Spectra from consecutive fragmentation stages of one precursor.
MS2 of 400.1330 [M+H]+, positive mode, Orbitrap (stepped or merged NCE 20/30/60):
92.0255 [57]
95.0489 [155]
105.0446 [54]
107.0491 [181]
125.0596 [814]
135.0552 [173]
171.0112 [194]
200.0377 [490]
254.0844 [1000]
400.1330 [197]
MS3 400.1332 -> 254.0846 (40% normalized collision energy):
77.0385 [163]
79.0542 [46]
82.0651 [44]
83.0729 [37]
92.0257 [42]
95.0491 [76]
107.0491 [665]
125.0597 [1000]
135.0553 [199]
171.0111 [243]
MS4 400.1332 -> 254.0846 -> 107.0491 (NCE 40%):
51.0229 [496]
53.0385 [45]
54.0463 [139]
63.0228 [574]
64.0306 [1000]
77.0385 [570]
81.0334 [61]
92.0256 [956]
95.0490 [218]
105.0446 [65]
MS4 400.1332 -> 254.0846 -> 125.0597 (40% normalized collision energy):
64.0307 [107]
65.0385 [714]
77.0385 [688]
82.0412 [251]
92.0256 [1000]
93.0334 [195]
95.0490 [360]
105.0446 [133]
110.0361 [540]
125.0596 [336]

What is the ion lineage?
C20H22N3O4S+ -(C8H6N2O)-> C12H16NO3S+ -(C5H9NO2S)-> C7H7O+
formula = C20H21N3O4S
smiles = O(C)c1cccc(S(=O)(=O)N2CCCC(n3cnc4ccccc4c3=O)C2)c1
